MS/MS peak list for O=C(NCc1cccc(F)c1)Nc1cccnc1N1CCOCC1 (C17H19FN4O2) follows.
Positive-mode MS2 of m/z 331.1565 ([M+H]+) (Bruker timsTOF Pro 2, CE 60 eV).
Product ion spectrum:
INTENSE, over 30% | 162.0672 / 136.0879 / 134.0719 / 120.0562 [C6H6N3+] / 109.0453 [C7H6F+] / 93.0449 [C5H5N2+]
MODERATE, 5 to 30% | 136.0511 [C6H6N3O+] / 119.0244 [C6H3N2O+]
Ion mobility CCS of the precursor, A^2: 176.9
